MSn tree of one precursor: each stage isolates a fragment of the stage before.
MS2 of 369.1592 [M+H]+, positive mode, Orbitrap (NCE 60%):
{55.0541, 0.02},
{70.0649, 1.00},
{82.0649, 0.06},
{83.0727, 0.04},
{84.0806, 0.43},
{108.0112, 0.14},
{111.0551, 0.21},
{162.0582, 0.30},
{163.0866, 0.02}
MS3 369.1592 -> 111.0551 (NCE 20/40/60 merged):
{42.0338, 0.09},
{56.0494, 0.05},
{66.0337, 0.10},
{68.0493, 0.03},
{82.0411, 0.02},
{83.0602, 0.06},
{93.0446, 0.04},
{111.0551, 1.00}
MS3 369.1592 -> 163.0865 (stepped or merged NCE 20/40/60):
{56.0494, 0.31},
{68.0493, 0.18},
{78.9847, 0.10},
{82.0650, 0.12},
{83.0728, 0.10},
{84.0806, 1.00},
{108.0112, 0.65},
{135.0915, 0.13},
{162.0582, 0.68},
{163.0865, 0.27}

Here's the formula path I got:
C16H25N4O4S+ -(C11H18N2O3S)-> C5H7N2O+
C16H25N4O4S+ -(C7H14N2O3S)-> C9H11N2O+
FORMULA: C16H24N4O4S
SMILES: Cc1ccc(OC2CCN(C(=O)C3CCN(S(C)(=O)=O)CC3)C2)nn1
